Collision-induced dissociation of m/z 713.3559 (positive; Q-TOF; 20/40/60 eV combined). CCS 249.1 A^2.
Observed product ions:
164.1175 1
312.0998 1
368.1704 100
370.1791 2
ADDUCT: [2M+H]+
FORMULA: C18H21FN6O
SMILES: Cn1nccc1CN1CC(F)CC1CNc1nc2ccccc2c(=O)[nH]1
